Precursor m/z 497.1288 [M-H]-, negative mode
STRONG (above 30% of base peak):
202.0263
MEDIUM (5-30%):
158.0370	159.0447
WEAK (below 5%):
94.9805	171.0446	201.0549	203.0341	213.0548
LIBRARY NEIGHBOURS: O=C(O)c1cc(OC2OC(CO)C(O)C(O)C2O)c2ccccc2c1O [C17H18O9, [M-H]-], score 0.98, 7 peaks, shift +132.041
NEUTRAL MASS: 498.1373
CANDIDATE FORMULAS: C15H22F3N8O6P (+1.8 ppm), C20H16F6N8O (+1.9 ppm), C22H26O13 (-2.5 ppm); 236 CHNOPSFCl formulas within 5 ppm
FORMULA: C22H26O13
CLASS: Carbohydrates and carbohydrate conjugates
SMILES: O=C(O)c1cc(OC2OC(COC3OCC(O)C(O)C3O)C(O)C(O)C2O)c2ccccc2c1O
INSTRUMENT: Orbitrap ID-X
COLLISION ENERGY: 45% (normalized)
